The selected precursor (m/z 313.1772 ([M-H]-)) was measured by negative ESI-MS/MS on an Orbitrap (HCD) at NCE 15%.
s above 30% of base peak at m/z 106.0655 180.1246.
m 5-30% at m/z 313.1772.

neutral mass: 314.1855
formula: C16H22N6O
fragments: 180.1246 C8H14N5-; 106.0655 C7H8N-
groups: urea, benzene ring, pyrimidine
smiles: Cc1ccccc1NC(=O)Nc1cnc(N(C)C)nc1N(C)C
